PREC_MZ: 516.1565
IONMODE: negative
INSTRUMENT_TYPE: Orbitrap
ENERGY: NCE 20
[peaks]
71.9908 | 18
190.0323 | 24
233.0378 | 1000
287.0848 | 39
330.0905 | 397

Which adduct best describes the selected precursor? [M-H]-
Monoisotopic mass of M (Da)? 517.1631
MS2 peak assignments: 330.0905 C16H16N3O3S-, 287.0848 C15H15N2O2S-
Determine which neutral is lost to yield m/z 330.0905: C7H10N2O4
Give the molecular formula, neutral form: C23H27N5O7S
Compute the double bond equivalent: 13
Structure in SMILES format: CCN1CCN(C(=O)NC(C(=O)NC2C(=O)N3C2SC(C)(C)C3C(=O)O)c2ccccc2)C(=O)C1=O
Name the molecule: piperacillin
